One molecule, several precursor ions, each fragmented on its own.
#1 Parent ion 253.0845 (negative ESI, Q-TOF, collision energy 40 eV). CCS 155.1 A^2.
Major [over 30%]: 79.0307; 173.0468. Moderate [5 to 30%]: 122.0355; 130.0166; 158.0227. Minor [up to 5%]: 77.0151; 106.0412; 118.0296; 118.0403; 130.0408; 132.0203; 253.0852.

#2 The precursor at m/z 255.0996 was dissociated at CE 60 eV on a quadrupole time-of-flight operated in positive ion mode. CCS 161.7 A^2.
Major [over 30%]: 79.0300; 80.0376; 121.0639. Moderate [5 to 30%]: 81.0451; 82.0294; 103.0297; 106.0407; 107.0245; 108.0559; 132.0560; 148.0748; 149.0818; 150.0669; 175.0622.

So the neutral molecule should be 254.0918 from 253.0845 as [M-H]-, 254.0923 from 255.0996 as [M+H]+.
- Which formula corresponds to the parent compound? C12H10N6O
- Assign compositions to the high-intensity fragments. from the [M-H]- precursor, 173.0468 C8H5N4O-; 158.0227 C7H2N4O-; 122.0355 C5H4N3O-; 79.0307 C4H3N2-; 77.0151 C4HN2-
- Proposed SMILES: Cc1nc2ccc(NC(=O)c3cncnc3)cn2n1
